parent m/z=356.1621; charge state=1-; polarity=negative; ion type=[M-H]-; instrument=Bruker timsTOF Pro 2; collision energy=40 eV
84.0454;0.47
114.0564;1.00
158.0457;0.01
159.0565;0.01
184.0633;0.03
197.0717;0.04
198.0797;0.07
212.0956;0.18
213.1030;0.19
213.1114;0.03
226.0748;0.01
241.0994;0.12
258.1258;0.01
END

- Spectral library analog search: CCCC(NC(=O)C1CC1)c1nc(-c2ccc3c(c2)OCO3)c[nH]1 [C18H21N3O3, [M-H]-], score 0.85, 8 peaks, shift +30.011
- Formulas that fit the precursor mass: C19H23N3O4 (+1.5 ppm), C15H27F3NO3P (+3.7 ppm), C18H26F2NO2P (+6.9 ppm); 55 CHNOPSFCl formulas within 10 ppm
- What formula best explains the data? C19H23N3O4
- Elucidated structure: C1Oc2ccc(-c3c[nH]c(C(CCC)NC(=O)C4CCOC4)n3)cc2O1
